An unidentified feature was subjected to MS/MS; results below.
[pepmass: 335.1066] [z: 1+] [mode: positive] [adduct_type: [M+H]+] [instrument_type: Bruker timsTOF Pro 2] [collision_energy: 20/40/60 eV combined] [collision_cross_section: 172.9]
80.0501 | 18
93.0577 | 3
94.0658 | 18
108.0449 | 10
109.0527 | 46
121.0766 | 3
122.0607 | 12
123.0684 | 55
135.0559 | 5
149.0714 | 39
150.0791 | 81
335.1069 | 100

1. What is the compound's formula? C16H18N2O4S
2. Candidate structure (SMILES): COc1ccc(C)cc1S(=O)(=O)N1CCOc2ncc(C)cc21
